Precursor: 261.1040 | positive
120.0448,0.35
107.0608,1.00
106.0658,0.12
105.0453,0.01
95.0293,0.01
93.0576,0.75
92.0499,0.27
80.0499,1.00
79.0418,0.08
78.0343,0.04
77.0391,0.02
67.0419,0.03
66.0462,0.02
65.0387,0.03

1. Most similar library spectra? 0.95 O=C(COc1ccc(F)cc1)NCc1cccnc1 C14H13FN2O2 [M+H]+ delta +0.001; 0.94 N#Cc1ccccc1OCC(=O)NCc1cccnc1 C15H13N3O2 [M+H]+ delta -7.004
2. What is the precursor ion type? [M+H]+
3. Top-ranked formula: C14H13FN2O2
4. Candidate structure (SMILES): O=C(COc1ccccc1F)NCc1ccncc1
5. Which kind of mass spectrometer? Bruker timsTOF Pro 2
6. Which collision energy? 60 eV
7. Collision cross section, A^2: 164.5
